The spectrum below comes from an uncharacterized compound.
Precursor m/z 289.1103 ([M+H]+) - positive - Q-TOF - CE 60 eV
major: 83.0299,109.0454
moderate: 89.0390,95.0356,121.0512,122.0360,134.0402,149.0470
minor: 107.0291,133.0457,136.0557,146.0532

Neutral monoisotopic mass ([M+H]+): 289.1103 - 1.0073 = 288.1030 Da
Tolerance 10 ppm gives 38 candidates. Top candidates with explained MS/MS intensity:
C11H14F2N4O3 -1.3 ppm, 100%
C14H13FN4O2 +2.7 ppm, 100%
C12H18FN2O3P -3.1 ppm, 100%
C9H14ClFN8 +5.6 ppm, 98%
C11H17FN4O2S -9.0 ppm, 100%
In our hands C14H13FN4O2 and C11H14F2N4O3 covered the product ions equally; we went with C14H13FN4O2 (+2.7 ppm, RDBE 10).
Fragment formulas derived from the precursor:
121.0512 C5H5N4+, loss of C9H9FO2
109.0454 C7H6F+, loss of C7H8N4O2; fluorobenzyl
107.0291 C7H4F+, loss of C7H10N4O2
89.0390 C7H5+, loss of C7H9FN4O2
83.0299 C5H4F+, loss of C9H10N4O2
Compound: 7-(5-fluoro-2-methylphenoxy)-5-(methoxymethyl)-[1,2,4]triazolo[1,5-a]pyrimidine. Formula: C14H13FN4O2. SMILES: COCc1cc(Oc2cc(F)ccc2C)n2ncnc2n1.
